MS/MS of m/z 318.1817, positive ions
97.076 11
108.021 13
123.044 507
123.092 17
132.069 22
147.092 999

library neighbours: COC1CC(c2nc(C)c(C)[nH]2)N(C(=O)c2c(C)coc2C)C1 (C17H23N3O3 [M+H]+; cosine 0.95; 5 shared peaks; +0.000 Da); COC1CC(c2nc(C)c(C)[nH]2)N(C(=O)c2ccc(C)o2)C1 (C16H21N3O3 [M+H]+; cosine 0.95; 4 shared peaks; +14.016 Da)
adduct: [M+H]+
formula: C17H23N3O3
fragments: 147.092 C9H11N2+; 123.044 C7H7O2+
smiles: CCc1occc1C(=O)N1CC(OC)CC1c1nc(C)c(C)[nH]1
instrument: Bruker timsTOF Pro 2
collision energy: 40 eV
ccs: 178.3
